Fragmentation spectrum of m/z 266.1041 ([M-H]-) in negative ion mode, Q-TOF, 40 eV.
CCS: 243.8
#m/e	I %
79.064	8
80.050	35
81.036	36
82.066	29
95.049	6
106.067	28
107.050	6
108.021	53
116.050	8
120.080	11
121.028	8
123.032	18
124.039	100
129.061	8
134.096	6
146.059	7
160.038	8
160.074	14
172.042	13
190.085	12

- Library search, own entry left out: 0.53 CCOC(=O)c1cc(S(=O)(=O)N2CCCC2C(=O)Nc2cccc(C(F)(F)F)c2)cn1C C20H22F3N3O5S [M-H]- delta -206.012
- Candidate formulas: C13H17NO5 (+2.6 ppm), C6H15ClFN9 (-3.4 ppm), C11H22FNOS2 (-4.9 ppm), C14H18FNOS (+7.7 ppm), C13H18ClN3O (-9.2 ppm); 15 CHNOPSFCl formulas within 10 ppm
- From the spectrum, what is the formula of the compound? C13H17NO5
- Which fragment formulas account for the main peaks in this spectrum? 124.039 C6H6NO2-; 108.021 C6H4O2-; 81.036 C5H5O-
- Structural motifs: carboxylic acid; amide; methoxy; pyrrolidine; furan
- Structure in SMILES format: O(C)CC1(C(=O)O)CCCN1C(=O)c1occc1C
